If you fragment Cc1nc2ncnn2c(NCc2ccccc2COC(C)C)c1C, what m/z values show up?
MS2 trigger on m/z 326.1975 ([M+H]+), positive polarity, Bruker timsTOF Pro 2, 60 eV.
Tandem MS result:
77.0387 | 100 / 91.0543 | 81 / 93.0700 | 57 / 103.0545 | 13 / 105.0702 | 17 / 109.0511 | 7
CCS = 177.1
